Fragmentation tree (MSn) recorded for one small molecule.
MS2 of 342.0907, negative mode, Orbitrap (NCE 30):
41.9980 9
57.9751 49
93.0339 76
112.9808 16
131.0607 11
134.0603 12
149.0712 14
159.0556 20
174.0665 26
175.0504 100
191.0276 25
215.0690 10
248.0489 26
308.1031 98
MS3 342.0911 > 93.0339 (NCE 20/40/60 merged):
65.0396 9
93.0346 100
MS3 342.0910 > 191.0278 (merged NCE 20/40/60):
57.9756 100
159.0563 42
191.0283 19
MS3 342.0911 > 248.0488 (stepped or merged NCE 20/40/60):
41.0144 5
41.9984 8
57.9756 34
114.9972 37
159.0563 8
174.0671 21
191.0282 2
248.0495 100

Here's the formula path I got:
C17H16N3O3S- -(C11H11N3O2S)-> C6H5O-
C17H16N3O3S- -(C8H9NO2)-> C9H7N2OS-
C17H16N3O3S- -(C6H6O)-> C11H10N3O2S-
{"adduct": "[M-H]-", "formula": "C17H17N3O3S", "smiles": "Cc1ccc(C(=O)NNC(=S)NC(=O)COc2ccccc2)cc1"}
